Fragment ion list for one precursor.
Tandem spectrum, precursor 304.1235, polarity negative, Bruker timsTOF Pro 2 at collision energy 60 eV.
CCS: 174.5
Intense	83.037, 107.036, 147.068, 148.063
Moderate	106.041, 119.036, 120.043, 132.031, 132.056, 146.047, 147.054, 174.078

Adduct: [M-H]-
Formula: C14H19N5OS
Smiles: Cc1cc(NC2CCOC3(CCSC3)C2)n2ncnc2n1
Name: 5-methyl-N-{6-oxa-2-thiaspiro[4.5]decan-9-yl}-[1,2,4]triazolo[1,5-a]pyrimidin-7-amine
